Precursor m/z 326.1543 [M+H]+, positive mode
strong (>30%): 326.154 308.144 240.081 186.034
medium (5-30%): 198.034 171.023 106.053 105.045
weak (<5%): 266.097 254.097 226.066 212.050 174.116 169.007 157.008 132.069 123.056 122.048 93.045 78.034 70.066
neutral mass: 325.1460
candidate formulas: C11H22F2N5O2P (-2.8 ppm), C15H23N3O3S (+3.1 ppm), C13H25F2N3S2 (+3.8 ppm); 36 CHNOPSFCl formulas within 10 ppm
formula: C15H23N3O3S
neutral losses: H2O (water) to 308.144
groups: alcohol; sulfonamide; pyridine; piperidine
smiles: c1(N2CCC(C)(O)CC2)ccc(S(=O)(=O)NCC2CC2)cn1
instrument: Bruker timsTOF Pro 2
collision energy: 20/40/60 eV combined
